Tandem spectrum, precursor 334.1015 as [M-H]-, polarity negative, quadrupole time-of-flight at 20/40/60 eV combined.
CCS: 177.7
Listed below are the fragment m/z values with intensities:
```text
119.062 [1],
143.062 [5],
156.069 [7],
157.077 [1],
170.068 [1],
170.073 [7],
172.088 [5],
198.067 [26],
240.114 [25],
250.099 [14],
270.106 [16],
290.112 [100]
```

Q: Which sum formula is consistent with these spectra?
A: C16H15F2N3O3
Q: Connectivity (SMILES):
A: c1c(CNC(=O)C2C(C)C2(F)F)cccc1-n1ccc(C(=O)O)n1
